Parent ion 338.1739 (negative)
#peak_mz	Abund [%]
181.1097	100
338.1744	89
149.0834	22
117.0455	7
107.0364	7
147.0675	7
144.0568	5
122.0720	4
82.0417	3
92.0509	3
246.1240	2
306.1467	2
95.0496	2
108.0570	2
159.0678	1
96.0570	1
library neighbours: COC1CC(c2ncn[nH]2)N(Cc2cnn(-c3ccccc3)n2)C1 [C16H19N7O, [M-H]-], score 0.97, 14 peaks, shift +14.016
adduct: [M-H]-
candidate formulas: C14H30FN3OS2 (-0.8 ppm), C17H21N7O (+1.2 ppm), C13H26FN3O6 (+1.8 ppm), C14H22FN7O2 (-2.1 ppm), C12H21F4N7 (+5.1 ppm); 33 CHNOPSFCl formulas within 10 ppm
formula: C17H21N7O
precursor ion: C17H20N7O-
smiles: c1cccc(-n2ncc(CN3CC(OC)CC3c3nc(C)n[nH]3)n2)c1
instrument: Bruker timsTOF Pro 2
collision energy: stepped 20/40/60 eV
ccs: 190.6
